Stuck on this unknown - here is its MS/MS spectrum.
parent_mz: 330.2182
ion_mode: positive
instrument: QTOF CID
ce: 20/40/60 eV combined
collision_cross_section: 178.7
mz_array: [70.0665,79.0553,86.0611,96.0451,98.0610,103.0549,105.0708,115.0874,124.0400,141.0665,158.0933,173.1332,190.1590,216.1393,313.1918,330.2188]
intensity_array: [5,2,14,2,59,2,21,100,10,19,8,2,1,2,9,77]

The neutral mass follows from [M+H]+ as 330.2182 - 1.0073 = 329.2109 Da.
We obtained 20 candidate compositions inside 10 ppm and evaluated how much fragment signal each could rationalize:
C16H28FN3O3 -1.7 ppm, 98%
C19H27N3O2 +1.8 ppm, 100%
C12H24FN9O +6.5 ppm, 96%
Fragment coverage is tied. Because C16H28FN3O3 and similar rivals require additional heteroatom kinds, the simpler C19H27N3O2 is chosen (+1.8 ppm; RDBE 8).
Formulas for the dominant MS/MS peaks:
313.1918 C19H25N2O2+, loss of ammonia (H3N)
141.0665 C6H9N2O2+, loss of C13H19N
124.0400 C6H6NO2+, loss of C13H22N2
115.0874 C5H11N2O+, loss of C14H17NO
105.0708 C8H9+, loss of C11H19N3O2
98.0610 C5H8NO+, loss of C14H20N2O
86.0611 C4H8NO+, loss of C15H20N2O
Interpreted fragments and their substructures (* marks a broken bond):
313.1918 *C(=O)C1CCN(C(=O)NCC2(c3cccc(C)c3)CCCC2)C1
141.0665 *C(=O)N1CCC(C(N)=O)C1
124.0400 *C(=O)C1CCN(C(*)=O)C1
115.0874 *N1CCC(C(N)=O)C1
Top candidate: N1-{[1-(3-methylphenyl)cyclopentyl]methyl}pyrrolidine-1,3-dicarboxamide, C19H27N3O2, SMILES Cc1cccc(C2(CNC(=O)N3CCC(C(N)=O)C3)CCCC2)c1
